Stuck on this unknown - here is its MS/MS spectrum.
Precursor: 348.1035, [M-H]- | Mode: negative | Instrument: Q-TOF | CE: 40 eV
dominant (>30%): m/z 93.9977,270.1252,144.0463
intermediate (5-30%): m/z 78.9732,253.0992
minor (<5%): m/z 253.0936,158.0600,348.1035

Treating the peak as [M-H]- leaves a neutral of 348.1035 + 1.0073 = 349.1108 Da.
Filtering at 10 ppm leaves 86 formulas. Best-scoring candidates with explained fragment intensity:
C13H20FN3O5S 0.0 ppm, 100%
C15H17FN5O2P +1.1 ppm, 100%
C16H19N3O4S +3.3 ppm, 100%
Candidate C16H19N3O4S preferred (+3.3 ppm, RDBE 9); candidates such as C13H20FN3O5S achieve the same coverage only with more heteroatom kinds.
Working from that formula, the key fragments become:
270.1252 C15H16N3O2-, loss of CH2O2S
253.0992 C15H13N2O2-, loss of CH5NO2S
144.0463 C9H6NO-, loss of C7H12N2O3S
93.9977 CH4NO2S-, loss of C15H14N2O2
78.9732 HNO2S-, loss of C16H17N2O2
Proposed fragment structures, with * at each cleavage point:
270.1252 *NC1CCCN(C(=O)c2cc3ccccc3[nH]c2=O)C1
253.0992 *C1CCCN(C(=O)c2cc3ccccc3[nH]c2=O)C1
144.0463 *c1cc2ccccc2[nH]c1=O
93.9977 *NS(C)(=O)=O
Result: N-[1-(2-oxo-1,2-dihydroquinoline-3-carbonyl)piperidin-3-yl]methanesulfonamide | C16H19N3O4S | CS(=O)(=O)NC1CCCN(C(=O)c2cc3ccccc3[nH]c2=O)C1
Why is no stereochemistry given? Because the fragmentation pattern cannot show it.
